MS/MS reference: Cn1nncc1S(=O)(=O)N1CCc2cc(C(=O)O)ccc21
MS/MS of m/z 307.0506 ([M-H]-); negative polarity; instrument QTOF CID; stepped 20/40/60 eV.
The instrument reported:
{146.0032, 1000} <C3H4N3O2S->;
{307.0505, 617} <C12H11N4O4S->;
{160.0404, 215} <C9H6NO2->;
{82.0412, 205} <C3H4N3->;
{116.0509, 173} <C8H6N->;
{263.0608, 149} <C11H11N4O2S->;
{130.0083, 81} <C3H4N3OS->;
{86.9787, 21} <C2HNOS->
CCS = 178.9
